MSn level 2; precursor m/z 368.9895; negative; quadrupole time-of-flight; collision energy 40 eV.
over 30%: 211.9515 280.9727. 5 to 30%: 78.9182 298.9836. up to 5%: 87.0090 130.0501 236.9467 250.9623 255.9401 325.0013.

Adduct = [M-H]-
Neutral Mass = 369.9964
Precursor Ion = C14H11BrFN2O4-
Fragments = 280.9727 C11H7BrFN2O-, 211.9515 C8H4BrFN-, 78.9182 Br-
Diagnostic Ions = 78.9182 = bromide
Formula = C14H12BrFN2O4
Rdbe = 9
Groups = carboxylic acid, amide, benzene ring, indole, morpholine, aryl fluoride, aryl bromide
Smiles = O=C(O)C1CN(C(=O)c2cc3c(F)cc(Br)cc3[nH]2)CCO1
